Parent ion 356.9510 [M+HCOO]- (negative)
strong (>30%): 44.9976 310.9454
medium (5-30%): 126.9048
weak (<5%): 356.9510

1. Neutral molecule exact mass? 311.9526
2. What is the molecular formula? C8H10ClIN2O
3. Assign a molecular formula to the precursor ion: C9H11ClIN2O3-
4. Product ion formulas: 310.9454 C8H9ClIN2O-; 126.9048 I-
5. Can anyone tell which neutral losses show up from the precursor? CH2O2 (formic acid from the adduct) to 310.9454
6. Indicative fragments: 126.9048 = iodide
7. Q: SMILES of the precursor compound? c1(I)cc(NC(C)CO)ncc1Cl
8. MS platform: Orbitrap ID-X
9. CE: NCE 15
